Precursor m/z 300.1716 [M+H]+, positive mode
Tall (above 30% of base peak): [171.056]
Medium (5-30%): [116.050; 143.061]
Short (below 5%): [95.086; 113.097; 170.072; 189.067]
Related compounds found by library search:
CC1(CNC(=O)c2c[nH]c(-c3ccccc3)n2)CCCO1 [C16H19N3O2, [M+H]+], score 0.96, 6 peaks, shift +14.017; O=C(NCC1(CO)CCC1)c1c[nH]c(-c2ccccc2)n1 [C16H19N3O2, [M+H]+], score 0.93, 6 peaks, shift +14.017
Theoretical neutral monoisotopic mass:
299.1634
Candidate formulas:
C8H23FN7O2P (+2.8 ppm), C17H21N3O2 (+3.2 ppm), C10H26FN5S2 (+9.9 ppm); 22 CHNOPSFCl formulas within 10 ppm
Which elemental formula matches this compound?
C17H21N3O2
Which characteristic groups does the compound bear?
amide; benzene ring; imidazole
Substance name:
N-[(4-methyloxan-4-yl)methyl]-2-phenyl-1H-imidazole-4-carboxamide
Putative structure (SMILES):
c1(-c2ccccc2)nc(C(=O)NCC2(C)CCOCC2)c[nH]1
Which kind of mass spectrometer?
Bruker timsTOF Pro 2
Energy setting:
40 eV
CCS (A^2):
178.9
